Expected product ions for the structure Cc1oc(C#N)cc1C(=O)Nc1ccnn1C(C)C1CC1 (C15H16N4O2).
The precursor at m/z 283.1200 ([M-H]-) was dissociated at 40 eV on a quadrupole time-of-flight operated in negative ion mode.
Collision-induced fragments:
79.019 | 1.00 = C5H3O-
82.042 | 0.08 = C3H4N3-
106.030 | 1.00 = C6H4NO-
160.052 | 0.16 = C8H6N3O-
186.031 | 0.08 = C9H4N3O2-
188.046 | 0.07 = C9H6N3O2-
228.114 | 0.18 = C13H14N3O-
256.110 | 0.10 = C14H14N3O2-
Collision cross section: 168.4
